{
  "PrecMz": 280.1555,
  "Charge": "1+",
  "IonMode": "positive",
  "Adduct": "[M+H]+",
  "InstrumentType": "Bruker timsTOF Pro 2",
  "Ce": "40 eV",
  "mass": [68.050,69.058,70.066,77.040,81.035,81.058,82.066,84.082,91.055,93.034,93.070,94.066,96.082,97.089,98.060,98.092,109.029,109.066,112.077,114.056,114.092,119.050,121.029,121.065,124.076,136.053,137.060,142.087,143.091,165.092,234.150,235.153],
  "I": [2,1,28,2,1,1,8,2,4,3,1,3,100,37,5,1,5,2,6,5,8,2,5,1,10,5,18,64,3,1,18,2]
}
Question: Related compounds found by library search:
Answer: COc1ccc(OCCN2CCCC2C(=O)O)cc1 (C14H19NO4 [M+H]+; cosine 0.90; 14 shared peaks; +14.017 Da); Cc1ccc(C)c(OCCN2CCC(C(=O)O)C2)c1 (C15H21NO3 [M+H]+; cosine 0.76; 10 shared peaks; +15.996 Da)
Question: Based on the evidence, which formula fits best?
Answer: C15H21NO4
Question: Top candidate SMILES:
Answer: CCOc1ccccc1OCCN1CCCC1C(=O)O
